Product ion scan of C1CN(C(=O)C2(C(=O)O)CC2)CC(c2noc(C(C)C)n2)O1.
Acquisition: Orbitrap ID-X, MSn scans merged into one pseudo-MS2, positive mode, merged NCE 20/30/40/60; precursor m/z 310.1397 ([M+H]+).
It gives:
198.1237 100 C9H16N3O2+
128.0817 80 C5H10N3O+
86.0599 53 C4H8NO+
240.0980 34 C10H14N3O4+
180.0655 30 C9H10NO3+
292.1294 28 C14H18N3O4+
113.0232 27 C5H5O3+
95.0125 27 C5H3O2+
58.0650 18 C3H8N+
310.1399 17 C14H20N3O5+
222.0876 13 C10H12N3O3+
154.0610 10 C6H8N3O2+
